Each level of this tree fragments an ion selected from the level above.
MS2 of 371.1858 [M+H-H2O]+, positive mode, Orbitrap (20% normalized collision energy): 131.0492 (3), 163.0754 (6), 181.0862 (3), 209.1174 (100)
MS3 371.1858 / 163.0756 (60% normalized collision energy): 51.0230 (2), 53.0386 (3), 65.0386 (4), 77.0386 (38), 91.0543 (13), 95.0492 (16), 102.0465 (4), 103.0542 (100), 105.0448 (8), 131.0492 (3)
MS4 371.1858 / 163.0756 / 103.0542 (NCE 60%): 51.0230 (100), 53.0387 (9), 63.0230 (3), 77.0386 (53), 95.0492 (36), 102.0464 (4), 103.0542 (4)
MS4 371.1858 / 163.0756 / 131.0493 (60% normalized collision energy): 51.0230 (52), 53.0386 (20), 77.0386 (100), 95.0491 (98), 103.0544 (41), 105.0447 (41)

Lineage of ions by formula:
C22H27O5+, minus C12H16O3 gives C10H11O2+, minus C2H4O2 gives C8H7+
C22H27O5+, minus C12H16O3 gives C10H11O2+, minus CH4O gives C9H7O+
{"formula": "C22H28O6", "smiles": "COc1cc(C=CCO)ccc1OC(C)Cc1cc(OC)c(OC)c(OC)c1"}
